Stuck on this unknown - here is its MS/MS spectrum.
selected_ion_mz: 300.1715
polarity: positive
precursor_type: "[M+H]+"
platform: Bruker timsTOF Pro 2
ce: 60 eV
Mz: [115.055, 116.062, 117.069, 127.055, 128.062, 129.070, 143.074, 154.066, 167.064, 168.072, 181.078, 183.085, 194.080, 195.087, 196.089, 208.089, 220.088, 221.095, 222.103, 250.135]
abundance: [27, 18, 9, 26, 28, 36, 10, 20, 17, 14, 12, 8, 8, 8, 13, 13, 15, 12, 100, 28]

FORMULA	C17H21N3O2
SMILES	OCCc1ccccc1-c1cnc(N2CCCC(O)C2)nc1
NAME	1-{5-[2-(2-hydroxyethyl)phenyl]pyrimidin-2-yl}piperidin-3-ol
